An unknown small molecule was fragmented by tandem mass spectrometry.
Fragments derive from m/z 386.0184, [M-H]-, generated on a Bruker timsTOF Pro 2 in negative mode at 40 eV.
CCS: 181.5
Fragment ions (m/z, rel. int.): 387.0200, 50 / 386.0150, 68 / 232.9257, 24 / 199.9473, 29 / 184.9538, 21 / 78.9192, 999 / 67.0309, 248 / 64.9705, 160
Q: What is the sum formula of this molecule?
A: C14H18BrN3O3S
Q: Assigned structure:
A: c1nccn1CCCNS(=O)(=O)c1cc(Br)c(C)cc1OC
